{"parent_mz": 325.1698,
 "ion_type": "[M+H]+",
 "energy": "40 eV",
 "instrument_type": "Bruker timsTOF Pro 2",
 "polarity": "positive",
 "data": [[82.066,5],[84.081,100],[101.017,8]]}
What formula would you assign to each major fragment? 101.017 C3H5N2S+, 84.081 C5H10N+, 82.066 C5H8N+
Neutral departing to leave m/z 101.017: C12H20N2O2
State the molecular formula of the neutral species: C15H24N4O2S
Which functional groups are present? amide, tertiary amine, pyrrolidine, thiazole
Any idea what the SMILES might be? CC(C)CC(NC(=O)C1CCCN1C)C(=O)Nc1nccs1
